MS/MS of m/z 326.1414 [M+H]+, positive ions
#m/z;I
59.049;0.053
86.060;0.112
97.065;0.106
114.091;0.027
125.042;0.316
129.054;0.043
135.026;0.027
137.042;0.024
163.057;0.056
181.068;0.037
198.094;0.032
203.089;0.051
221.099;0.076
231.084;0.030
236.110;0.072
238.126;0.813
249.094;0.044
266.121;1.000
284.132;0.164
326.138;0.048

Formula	C16H23NO4S
Fragments	284.132 C14H22NO3S+, 266.121 C14H20NO2S+, 238.126 C13H20NOS+, 125.042 C7H9S+, 86.060 C4H8NO+
Smiles	CC(=O)OC(C)(C)C(=O)NCC1(c2ccsc2)CCOCC1
Instrument	Orbitrap ID-X
Collision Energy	NCE 20%
